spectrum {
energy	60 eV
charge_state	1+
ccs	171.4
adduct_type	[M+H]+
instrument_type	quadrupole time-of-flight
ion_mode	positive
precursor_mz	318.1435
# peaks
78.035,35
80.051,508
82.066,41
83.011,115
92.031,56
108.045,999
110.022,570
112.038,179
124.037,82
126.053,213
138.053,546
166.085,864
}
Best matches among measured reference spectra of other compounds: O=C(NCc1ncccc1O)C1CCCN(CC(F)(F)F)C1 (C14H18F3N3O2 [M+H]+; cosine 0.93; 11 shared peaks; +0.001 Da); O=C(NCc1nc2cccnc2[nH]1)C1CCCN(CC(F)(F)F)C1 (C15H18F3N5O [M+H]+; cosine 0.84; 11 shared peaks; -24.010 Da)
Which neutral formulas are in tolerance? C17H20FN3S (+0.1 ppm), C9H16FN9O3 (+0.7 ppm), C9H24FN5O2S2 (+2.1 ppm), C14H18F3N3O2 (+3.5 ppm), C11H25ClFN3O2S (+7.0 ppm); 40 CHNOPSFCl formulas within 10 ppm
Which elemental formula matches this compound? C14H18F3N3O2
The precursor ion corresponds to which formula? C14H19F3N3O2+
Main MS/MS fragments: 166.085 C7H11F3N+; 138.053 C5H7F3N+; 126.053 C4H7F3N+; 112.038 C3H5F3N+; 110.022 C3H3F3N+
Structure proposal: O=C(NCc1ccc(O)nc1)C1CCCN(CC(F)(F)F)C1
